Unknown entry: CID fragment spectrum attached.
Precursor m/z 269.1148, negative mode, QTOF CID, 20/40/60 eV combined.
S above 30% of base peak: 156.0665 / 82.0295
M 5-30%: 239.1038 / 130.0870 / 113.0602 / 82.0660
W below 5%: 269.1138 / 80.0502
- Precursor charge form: [M-H]-
- What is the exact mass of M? 270.1216
- For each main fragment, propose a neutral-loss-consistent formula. 156.0665 C7H10NO3-; 82.0660 C5H8N-; 82.0295 C4H4NO-
- Annotation, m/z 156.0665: C7H10NO3-
- What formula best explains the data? C12H18N2O5
- List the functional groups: carboxylic acid; amide; alcohol
- Structure, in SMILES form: CCCCC(NC(=O)c1c(CO)noc1C)C(=O)O
